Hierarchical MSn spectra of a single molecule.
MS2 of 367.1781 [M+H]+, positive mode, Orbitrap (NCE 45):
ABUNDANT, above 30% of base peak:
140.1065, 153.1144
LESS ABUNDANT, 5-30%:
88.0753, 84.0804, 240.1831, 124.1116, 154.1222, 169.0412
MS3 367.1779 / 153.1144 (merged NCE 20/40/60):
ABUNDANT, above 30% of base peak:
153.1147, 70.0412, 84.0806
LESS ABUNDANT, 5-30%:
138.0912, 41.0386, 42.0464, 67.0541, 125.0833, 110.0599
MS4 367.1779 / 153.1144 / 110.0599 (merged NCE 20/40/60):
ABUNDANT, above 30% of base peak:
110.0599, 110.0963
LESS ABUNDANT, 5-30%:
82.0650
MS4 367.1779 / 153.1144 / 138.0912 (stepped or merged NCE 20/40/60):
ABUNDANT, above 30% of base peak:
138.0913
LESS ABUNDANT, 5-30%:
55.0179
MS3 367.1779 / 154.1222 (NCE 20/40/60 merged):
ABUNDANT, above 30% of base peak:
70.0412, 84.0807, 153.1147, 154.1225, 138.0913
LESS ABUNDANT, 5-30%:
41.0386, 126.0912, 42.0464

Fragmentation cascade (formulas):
C19H28ClN2O3+, minus C10H13ClNO2 gives C9H15NO+, minus C3H7 gives C6H8NO+
C19H28ClN2O3+, minus C10H13ClNO2 gives C9H15NO+, minus CH3 gives C8H12NO+
C19H28ClN2O3+, minus C10H12ClNO2 gives C9H16NO+
Elemental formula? C19H27ClN2O3
Candidate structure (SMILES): CC(C)(Oc1ccc(Cl)cc1)C(=O)NCC1(N2CCOCC2)CCC1
